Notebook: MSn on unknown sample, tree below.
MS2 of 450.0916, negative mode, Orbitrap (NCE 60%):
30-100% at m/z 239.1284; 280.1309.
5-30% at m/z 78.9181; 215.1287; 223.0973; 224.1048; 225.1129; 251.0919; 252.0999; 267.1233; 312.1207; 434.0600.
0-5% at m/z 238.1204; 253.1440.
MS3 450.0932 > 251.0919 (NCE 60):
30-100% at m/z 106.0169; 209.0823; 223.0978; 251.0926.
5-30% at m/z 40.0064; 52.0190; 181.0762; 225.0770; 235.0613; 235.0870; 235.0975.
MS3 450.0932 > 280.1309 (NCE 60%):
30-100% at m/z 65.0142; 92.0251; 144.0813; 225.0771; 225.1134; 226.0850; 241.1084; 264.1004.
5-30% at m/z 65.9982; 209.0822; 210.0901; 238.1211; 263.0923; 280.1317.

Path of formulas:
C22H21BrN5O- -(C8H10BrN)-> C14H11N4O-
C22H21BrN5O- -(C6H5BrN)-> C16H16N4O-
- Note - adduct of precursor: [M-H]-
- State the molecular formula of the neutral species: C22H22BrN5O
- Molecular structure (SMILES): CC(C)(C)c1ccc(-c2nc3nc(CNc4ccc(Br)cc4)cc(=O)n3[nH]2)cc1
- Exam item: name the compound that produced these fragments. 5-{[(4-BROMOPHENYL)AMINO]METHYL}-2-(4-TERT-BUTYLPHENYL)-4H,7H-[1,2,4]TRIAZOLO[1,5-A]PYRIMIDIN-7-ONE
